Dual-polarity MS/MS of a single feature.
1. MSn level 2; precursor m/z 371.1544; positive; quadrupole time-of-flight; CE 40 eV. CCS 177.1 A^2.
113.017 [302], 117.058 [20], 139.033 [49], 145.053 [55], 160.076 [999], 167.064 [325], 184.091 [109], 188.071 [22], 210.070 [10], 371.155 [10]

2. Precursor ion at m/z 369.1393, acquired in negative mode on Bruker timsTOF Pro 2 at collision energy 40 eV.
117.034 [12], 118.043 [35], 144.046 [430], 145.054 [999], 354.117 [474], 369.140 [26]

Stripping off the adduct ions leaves 370.1471 from 371.1544 as [M+H]+, 370.1466 from 369.1393 as [M-H]-.
Formula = C19H22N4O2S
Fragments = from the [M+H]+ precursor, 184.091 C8H14N3S+; 167.064 C8H11N2S+; 160.076 C10H10NO+; 139.033 C6H7N2S+; 113.017 C4H5N2S+
Smiles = COc1ccc2[nH]cc(CC(=O)NC3CCN(c4nccs4)CC3)c2c1
